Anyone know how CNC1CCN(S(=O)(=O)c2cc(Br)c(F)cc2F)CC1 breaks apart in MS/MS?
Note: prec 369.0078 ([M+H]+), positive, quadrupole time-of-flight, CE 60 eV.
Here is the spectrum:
strong (>30%): 190.9307 112.0122
medium (5-30%): 254.8925 218.9373 206.9256 178.9309
weak (<5%): 82.0658
Collision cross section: 171.1
